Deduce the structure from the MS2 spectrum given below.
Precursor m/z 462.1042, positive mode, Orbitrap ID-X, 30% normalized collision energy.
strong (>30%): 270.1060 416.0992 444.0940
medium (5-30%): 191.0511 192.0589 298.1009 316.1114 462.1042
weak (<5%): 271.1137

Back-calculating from [M+H]+, 462.1042 - 1.0073 yields a neutral mass of 461.0969 Da.
Formula: C22H21ClFN3O3S, -1.5 ppm, RDBE 13 (one of 170 candidates at 5 ppm).
Main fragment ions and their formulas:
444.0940 C22H20ClFN3O2S+, loss of water (H2O)
416.0992 C21H20ClFN3OS+, loss of formic acid (or H2O + CO) (CH2O2)
316.1114 C16H18N3O2S+, loss of C6H4ClFO
298.1009 C16H16N3OS+, loss of C6H6ClFO2
270.1060 C15H16N3S+, loss of C7H6ClFO3
192.0589 C9H10N3S+, loss of C13H12ClFO3
Substructures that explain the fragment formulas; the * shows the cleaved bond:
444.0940 *C(=O)C1(Cc2cccc(Nc3nccs3)n2)CCC(Oc2cccc(Cl)c2F)CC1
416.0992 *C1(Cc2cccc(Nc3nccs3)n2)CCC(Oc2cccc(Cl)c2F)CC1
316.1114 *C1CCC(Cc2cccc(Nc3nccs3)n2)(C(=O)O)CC1
298.1009 *C(=O)C1(Cc2cccc(Nc3nccs3)n2)CCC(*)CC1
These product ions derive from O=C(O)C1(Cc2cccc(Nc3nccs3)n2)CCC(Oc2cccc(Cl)c2F)CC1, molecular formula C22H21ClFN3O3S.
